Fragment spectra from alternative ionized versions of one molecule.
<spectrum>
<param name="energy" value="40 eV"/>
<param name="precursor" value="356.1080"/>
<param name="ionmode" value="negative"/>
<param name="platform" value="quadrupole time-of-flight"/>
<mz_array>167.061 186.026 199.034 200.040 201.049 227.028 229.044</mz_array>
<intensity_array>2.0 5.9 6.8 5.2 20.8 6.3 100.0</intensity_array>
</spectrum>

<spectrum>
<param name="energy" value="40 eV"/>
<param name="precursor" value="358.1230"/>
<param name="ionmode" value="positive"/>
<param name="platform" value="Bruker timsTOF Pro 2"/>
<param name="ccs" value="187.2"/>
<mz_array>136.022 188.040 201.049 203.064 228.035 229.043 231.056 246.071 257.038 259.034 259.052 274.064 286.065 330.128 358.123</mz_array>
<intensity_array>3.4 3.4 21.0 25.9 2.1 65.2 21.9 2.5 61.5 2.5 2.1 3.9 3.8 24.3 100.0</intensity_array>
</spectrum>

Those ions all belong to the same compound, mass 357.1153 from 356.1080 as [M-H]-; 357.1157 from 358.1230 as [M+H]+.
formula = C18H19N3O3S
fragments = from the [M+H]+ precursor, 330.128 C17H20N3O2S+, 257.038 C13H9N2O2S+, 229.043 C12H9N2OS+, 203.064 C11H11N2S+, 201.049 C11H9N2S+
smiles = Cc1nc(-c2ccco2)nc2sc(C(=O)NCC3CCOC3)c(C)c12
